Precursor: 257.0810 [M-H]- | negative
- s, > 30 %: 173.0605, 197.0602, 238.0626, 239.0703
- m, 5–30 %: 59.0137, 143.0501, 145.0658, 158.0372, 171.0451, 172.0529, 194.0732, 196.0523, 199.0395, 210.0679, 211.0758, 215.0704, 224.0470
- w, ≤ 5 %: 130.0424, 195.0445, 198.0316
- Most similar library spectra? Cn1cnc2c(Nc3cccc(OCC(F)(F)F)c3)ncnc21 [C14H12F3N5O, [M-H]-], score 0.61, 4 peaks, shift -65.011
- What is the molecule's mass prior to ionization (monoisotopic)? 258.0892
- From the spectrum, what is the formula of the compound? C15H14O4
- Give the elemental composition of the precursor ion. C15H13O4-
- Main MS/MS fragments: 239.0703 C15H11O3-, 210.0679 C14H10O2-, 197.0602 C13H9O2-, 196.0523 C13H8O2-, 173.0605 C11H9O2-, 172.0529 C11H8O2-, 158.0372 C10H6O2-, 143.0501 C10H7O-
- Class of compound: Benzenoids > Naphthalenes > Naphthols and derivatives
- To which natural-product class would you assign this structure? Polyketides / Naphthalenes / Naphthalenes and derivatives
- Write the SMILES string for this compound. CC(=O)c1c(O)cc2cccc3c2c1CC(C)(O)O3
- Any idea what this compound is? Beijinchrome D
- Source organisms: Nocardia beijingensis
- Instrument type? Orbitrap ID-X
- Which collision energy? NCE 60
